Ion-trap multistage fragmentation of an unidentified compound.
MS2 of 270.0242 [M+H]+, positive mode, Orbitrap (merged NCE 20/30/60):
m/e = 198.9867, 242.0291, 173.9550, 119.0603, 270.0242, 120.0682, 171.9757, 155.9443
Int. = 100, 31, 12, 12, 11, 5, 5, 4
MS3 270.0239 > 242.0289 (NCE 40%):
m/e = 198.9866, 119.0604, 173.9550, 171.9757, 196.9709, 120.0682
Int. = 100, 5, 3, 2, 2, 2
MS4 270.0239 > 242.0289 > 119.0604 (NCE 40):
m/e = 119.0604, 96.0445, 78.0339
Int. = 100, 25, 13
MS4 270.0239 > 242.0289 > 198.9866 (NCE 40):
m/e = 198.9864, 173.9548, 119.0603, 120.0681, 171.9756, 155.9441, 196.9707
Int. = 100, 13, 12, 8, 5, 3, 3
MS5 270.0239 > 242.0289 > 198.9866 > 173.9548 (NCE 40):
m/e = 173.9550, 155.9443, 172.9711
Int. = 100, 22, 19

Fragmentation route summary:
C10H13BrN3O+ -(CO)-> C9H13BrN3+ -(C2H6BrN)-> C7H7N2+
C10H13BrN3O+ -(CO)-> C9H13BrN3+ -(C2H5N)-> C7H8BrN2+
1. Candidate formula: C10H12BrN3O
2. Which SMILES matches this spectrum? CC1C(=O)NCCN1c1ccc(Br)cn1
